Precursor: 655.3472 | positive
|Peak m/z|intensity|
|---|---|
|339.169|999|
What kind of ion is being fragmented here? [2M+Na]+. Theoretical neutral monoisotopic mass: 316.1787. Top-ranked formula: C18H24N2O3. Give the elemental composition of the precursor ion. C36H48N4NaO6+. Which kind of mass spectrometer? Bruker timsTOF Pro 2. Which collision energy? 40 eV. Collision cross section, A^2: 238.0.
